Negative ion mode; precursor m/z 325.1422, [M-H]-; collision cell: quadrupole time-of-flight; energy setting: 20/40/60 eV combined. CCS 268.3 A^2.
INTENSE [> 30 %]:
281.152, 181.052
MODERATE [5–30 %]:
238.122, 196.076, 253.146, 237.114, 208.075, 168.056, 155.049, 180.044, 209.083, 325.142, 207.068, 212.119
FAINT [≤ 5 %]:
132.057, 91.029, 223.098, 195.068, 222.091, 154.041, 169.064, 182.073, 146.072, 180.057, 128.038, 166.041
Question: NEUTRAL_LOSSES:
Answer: CO2 (carbon dioxide) to 281.152
Question: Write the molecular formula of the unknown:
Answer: C16H18N6O2
Question: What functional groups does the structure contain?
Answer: carboxylic acid; pyridine; pyrazole
Question: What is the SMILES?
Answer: CCC(C)n1ncc2c(C(=O)O)cc(C=Cc3cn(C)nn3)nc21
